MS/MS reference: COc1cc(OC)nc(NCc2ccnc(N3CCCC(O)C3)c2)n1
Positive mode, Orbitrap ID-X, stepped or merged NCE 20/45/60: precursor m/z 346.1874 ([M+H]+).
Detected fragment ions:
92.0491 | 5% [C6H6N+]; 133.0757 | 11% [C8H9N2+]; 144.0678 | 7% [C9H8N2+]; 145.0757 | 34% [C9H9N2+]; 146.0835 | 9% [C9H10N2+]; 173.1072 | 30% [C11H13N2+]; 174.1150 | 9% [C11H14N2+]; 191.1177 | 4% [C11H15N2O+]; 274.1298 | 6% [C13H16N5O2+]; 300.1454 | 26% [C15H18N5O2+]; 328.1764 | 22% [C17H22N5O2+]; 346.1870 | 100% [C17H24N5O3+]
